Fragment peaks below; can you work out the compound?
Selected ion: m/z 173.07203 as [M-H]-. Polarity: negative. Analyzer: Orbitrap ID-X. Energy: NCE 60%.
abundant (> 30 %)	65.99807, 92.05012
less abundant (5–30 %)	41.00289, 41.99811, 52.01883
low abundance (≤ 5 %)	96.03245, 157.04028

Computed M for [M-H]-: 173.07203 + 1.0073 = 174.0793
Only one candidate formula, C10H10N2O, falls inside +/-5 ppm (0.0 ppm; RDBE 7).
Formulas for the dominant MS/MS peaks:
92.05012 C6H6N-, loss of C4H3NO
65.99807 C3NO-, loss of C7H9N
52.01883 C3H2N-, loss of C7H7NO
41.99811 CNO-, loss of C9H9N; cyanate
41.00289 C2HO-, loss of C8H8N2
Fragments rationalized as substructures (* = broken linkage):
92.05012 *N(*)c1ccccc1
52.01883 *CC(C)=N*
Likely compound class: Pyrazolines
The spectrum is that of edaravone, C10H10N2O, SMILES CC1=NN(c2ccccc2)C(=O)C1.
